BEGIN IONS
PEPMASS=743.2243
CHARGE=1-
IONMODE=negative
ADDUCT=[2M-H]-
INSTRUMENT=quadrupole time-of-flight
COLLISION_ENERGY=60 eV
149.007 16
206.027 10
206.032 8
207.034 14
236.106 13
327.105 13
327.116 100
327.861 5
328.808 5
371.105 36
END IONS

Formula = C19H20N2O4S
Smiles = CN(Cc1ccc(C(=O)O)cc1)C(=O)C1CC(=O)N(C)C1c1cccs1
Name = 4-({N-methyl-1-[1-methyl-5-oxo-2-(thiophen-2-yl)pyrrolidin-3-yl]formamido}methyl)benzoic acid
